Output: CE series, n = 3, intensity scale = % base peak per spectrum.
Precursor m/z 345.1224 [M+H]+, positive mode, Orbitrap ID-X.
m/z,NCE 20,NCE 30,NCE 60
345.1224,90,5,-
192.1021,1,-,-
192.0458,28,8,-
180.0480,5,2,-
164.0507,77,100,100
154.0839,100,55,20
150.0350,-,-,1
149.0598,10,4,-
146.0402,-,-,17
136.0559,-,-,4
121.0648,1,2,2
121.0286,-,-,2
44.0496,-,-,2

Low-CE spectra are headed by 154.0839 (C6H11F3N+); high-CE spectra are headed by 164.0507 (C9H7FNO+).
fragments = 192.0458 C10H7FNO2+, 164.0507 C9H7FNO+, 154.0839 C6H11F3N+, 149.0598 C9H9O2+, 146.0402 C9H5FN+
formula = C16H16F4N2O2
smiles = O=C1Nc2ccc(F)cc2C1CC(=O)N1CCCC(C(F)(F)F)C1
